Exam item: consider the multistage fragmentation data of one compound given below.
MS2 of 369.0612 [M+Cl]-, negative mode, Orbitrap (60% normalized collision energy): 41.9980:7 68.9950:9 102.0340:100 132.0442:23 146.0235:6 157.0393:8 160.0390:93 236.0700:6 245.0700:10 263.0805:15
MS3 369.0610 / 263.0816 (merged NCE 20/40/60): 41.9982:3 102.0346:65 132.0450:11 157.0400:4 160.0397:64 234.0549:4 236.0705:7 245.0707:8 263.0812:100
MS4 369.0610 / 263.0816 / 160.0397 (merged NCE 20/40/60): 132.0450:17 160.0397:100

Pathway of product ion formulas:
C17H13ClF3N2O2-, minus CH2ClF3 gives C16H11N2O2-, minus C7H5N gives C9H6NO2-
FORMULA: C17H13F3N2O2
SMILES: N#Cc1cccc(C(=O)NCC(O)(c2ccccc2)C(F)(F)F)c1
